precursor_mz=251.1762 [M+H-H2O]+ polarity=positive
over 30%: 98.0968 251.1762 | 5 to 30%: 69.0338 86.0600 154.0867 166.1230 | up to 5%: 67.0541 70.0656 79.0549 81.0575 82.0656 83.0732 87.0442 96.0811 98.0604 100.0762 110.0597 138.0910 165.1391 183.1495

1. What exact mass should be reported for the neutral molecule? 268.1787
2. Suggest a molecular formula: C14H24N2O3
3. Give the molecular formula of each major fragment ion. 166.1230 C10H16NO+; 154.0867 C8H12NO2+; 98.0968 C6H12N+; 86.0600 C4H8NO+; 69.0338 C4H5O+
4. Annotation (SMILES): CN(CC1(O)CCC1)C(=O)CCCNC(=O)C1CC1
5. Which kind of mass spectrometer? Bruker timsTOF Pro 2
6. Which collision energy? 20/40/60 eV combined
7. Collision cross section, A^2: 156.0
